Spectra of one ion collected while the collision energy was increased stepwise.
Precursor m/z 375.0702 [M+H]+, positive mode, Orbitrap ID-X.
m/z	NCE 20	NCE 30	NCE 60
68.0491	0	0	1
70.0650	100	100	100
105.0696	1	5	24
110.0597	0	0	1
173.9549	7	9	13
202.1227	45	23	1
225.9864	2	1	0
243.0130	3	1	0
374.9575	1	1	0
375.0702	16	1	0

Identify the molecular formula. C18H19BrN2O2
Give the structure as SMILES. Cc1cccc(CC(=O)N2CCC(Oc3ncccc3Br)C2)c1
